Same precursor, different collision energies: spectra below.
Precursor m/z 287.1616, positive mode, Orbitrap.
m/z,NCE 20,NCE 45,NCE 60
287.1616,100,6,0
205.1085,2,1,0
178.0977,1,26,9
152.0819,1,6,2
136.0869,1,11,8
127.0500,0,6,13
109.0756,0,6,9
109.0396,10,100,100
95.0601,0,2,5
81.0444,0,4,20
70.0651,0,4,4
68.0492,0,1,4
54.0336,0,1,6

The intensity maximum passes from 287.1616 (C14H19N6O+) at low energy to 109.0396 (C5H5N2O+) at high energy.
{"adduct": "[M+H]+", "fragments": "178.0977 C9H12N3O+, 136.0869 C7H10N3+, 109.0396 C5H5N2O+, 81.0444 C4H5N2+", "formula": "C14H18N6O", "smiles": "Cc1nccc(N2CCN(C(=O)c3cncn3C)CC2)n1"}
